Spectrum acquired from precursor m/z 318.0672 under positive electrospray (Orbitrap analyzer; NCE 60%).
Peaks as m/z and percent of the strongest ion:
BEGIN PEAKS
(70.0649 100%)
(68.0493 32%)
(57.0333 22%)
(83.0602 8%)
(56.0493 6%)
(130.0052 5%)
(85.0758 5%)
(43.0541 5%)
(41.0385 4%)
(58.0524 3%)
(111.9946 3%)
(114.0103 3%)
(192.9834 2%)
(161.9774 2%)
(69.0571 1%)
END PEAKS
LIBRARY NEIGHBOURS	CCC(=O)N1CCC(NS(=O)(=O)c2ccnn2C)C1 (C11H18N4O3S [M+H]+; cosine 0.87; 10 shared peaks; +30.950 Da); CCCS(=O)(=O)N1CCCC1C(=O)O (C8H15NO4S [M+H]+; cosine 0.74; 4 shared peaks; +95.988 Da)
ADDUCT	[M+H]+
NEUTRAL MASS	317.0601
CANDIDATE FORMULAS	C11H16N3O4PS (0.0 ppm), C12H16ClN3O3S (-0.5 ppm), C9H10F2N7O2P (-0.8 ppm), C13H17ClNO4P (+4.9 ppm), C7H11ClF3N7O2 (-4.9 ppm); 34 CHNOPSFCl formulas within 5 ppm
FORMULA	C12H16ClN3O3S
GROUPS	amide, sulfonamide, pyridine, pyrrolidine, aryl chloride
SMILES	CCC(=O)N1CCC(NS(=O)(=O)c2cncc(Cl)c2)C1
